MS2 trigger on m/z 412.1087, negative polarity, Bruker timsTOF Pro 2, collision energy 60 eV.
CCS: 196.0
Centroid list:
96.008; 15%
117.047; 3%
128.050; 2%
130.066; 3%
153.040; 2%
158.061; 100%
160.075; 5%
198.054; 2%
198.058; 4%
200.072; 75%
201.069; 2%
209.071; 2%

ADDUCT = [M+HCOO]-
FORMULA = C18H17N5O2S
GROUPS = amide; benzene ring; thiophene
SMILES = NC(=O)C1Cc2ccccc2CN1C(=O)c1cn(Cc2cccs2)nn1
